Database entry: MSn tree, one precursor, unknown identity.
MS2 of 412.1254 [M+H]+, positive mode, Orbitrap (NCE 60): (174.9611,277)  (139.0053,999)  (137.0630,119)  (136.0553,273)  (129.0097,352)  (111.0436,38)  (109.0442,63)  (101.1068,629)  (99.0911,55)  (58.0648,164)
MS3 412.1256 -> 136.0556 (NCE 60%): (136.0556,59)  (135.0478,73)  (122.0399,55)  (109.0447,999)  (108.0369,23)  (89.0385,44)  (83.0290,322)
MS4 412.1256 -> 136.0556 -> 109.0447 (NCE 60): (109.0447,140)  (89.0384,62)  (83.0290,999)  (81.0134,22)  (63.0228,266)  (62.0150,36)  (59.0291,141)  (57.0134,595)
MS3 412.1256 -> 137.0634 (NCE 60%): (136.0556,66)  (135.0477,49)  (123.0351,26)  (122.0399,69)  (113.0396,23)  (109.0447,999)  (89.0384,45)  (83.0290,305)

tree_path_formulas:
C19H24ClFN3O2S+ -(C11H17ClN2O2S)-> C8H7FN+ -(CHN)-> C7H6F+
Molecular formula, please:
C19H23ClFN3O2S
Canonical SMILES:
C1CN(C)CCN1C(CNS(=O)(=O)c1ccc(Cl)cc1)c1ccc(F)cc1
